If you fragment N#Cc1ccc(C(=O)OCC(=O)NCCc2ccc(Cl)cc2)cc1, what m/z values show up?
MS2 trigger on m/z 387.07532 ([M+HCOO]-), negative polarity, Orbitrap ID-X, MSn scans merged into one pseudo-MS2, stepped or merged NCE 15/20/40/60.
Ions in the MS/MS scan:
(41.99840 4) CNO-
(44.99766 5) CHO2-
(100.00408 14) C3H2NO3-
(102.03486 100) C7H4N-
(146.02449 44) C8H4NO2-
(160.04045 5) C9H6NO2-
(238.02740 2) C11H9ClNO3-
(341.06965 15) C18H14ClN2O3-
